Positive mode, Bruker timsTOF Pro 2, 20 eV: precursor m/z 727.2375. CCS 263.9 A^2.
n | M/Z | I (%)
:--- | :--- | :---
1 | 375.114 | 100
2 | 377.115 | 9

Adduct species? [2M+Na]+. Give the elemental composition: C20H20N2O2S.
